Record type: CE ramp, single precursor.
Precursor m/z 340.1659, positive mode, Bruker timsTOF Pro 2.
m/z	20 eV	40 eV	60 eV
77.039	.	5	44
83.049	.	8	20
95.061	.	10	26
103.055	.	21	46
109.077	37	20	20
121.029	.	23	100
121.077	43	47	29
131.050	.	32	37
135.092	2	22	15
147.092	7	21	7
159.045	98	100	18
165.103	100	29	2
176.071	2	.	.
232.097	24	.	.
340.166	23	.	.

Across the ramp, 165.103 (C9H13N2O+) is the base peak at the low end and 121.029 (C7H5O2+) at the high end.
1. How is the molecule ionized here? [M+H]+
2. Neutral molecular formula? C19H21N3O3
3. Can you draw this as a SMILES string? C#CCOc1ccc(C(=O)NC2CCOC(c3ccnn3C)C2)cc1
